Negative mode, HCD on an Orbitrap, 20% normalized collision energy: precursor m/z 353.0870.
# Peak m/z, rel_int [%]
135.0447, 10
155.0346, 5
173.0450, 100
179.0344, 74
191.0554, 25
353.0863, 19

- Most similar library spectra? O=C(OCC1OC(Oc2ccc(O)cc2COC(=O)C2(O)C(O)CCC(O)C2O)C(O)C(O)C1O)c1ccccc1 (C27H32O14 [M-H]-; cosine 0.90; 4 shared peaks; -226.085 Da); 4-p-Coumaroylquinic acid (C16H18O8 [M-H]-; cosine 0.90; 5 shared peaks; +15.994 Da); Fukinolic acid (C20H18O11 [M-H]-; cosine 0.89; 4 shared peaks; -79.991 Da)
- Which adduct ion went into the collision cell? [M-H]-
- Composition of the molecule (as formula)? C16H18O9
- Assign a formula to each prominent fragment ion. 191.0554 C7H11O6-, 179.0344 C9H7O4-, 173.0450 C7H9O5-, 155.0346 C7H7O4-, 135.0447 C8H7O2-
- Identify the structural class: Alcohols and polyols
- Classification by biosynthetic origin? Shikimates and Phenylpropanoids; Phenylpropanoids (C6-C3)
- Elucidated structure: C(=CC(=O)OC1C(O)CC(O)(C(=O)O)CC1O)c1ccc(O)c(O)c1
- Can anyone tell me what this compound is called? Cryptochlorogenic acid
- Where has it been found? Prunus domestica, Morus alba, among others
